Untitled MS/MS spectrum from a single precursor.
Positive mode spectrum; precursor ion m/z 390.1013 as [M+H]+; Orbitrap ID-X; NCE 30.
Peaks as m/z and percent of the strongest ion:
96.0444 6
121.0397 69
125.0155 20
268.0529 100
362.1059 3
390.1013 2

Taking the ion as [M+H]+, the neutral mass is 390.1013 - 1.0073 = 389.0940 Da.
Formula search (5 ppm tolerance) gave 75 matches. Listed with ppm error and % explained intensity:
C18H17FN3O4P -0.1 ppm, 100%
C9H15ClF3N9O3 +0.5 ppm, 100%
C17H13F2N5O4 +1.2 ppm, 100%
C14H14F3N5O5 -1.7 ppm, 100%
C22H16ClN3O2 +2.4 ppm, 100%
Fragment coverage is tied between C22H16ClN3O2 and C17H13F2N5O4; the assignment is C22H16ClN3O2 (+2.4 ppm, RDBE 16).
Explaining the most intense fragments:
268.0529 C16H11ClNO+, loss of C6H6N2O
125.0155 C7H6Cl+, loss of C15H11N3O2; chlorobenzyl
121.0397 C6H5N2O+, loss of C16H12ClNO
Taken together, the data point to Indibulin (C22H16ClN3O2; O=C(Nc1ccncc1)C(=O)c1cn(Cc2ccc(Cl)cc2)c2ccccc12).
What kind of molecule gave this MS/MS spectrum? Organoheterocyclic compounds > Indoles and derivatives > N-alkylindoles
